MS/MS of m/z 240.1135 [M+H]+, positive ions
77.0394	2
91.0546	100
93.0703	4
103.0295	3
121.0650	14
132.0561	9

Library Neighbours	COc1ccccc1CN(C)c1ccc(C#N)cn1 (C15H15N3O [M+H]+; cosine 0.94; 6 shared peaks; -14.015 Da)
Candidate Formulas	C6H15ClFN7 (+0.3 ppm), C14H13N3O (+1.5 ppm), C6H17N5O3S (+4.2 ppm), C13H18ClNO (-6.1 ppm), C8H15F2N3O3 (-8.0 ppm); 9 CHNOPSFCl formulas within 10 ppm
Formula	C14H13N3O
Name	6-{[(2-methoxyphenyl)methyl]amino}pyridine-3-carbonitrile
Smiles	COc1ccccc1CNc1ccc(C#N)cn1
Instrument	Bruker timsTOF Pro 2
Collision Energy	40 eV
Ccs	155.6
